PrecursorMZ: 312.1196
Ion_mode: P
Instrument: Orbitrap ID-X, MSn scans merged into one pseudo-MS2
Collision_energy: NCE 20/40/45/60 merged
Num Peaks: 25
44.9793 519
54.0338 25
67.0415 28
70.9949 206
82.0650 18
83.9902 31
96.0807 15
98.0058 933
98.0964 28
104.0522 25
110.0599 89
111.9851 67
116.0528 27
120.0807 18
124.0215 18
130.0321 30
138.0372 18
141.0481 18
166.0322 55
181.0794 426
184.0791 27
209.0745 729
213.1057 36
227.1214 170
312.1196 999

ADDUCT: [M+H]+
PRECURSOR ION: C14H22N3OS2+
FORMULA: C14H21N3OS2
GROUPS: amide; tertiary amine; thioether; piperidine; thiazole
SMILES: O=C(C1CCCN(Cc2cncs2)C1)N1CCSCC1
NAME: 4-{1-[(1,3-thiazol-5-yl)methyl]piperidine-3-carbonyl}thiomorpholine
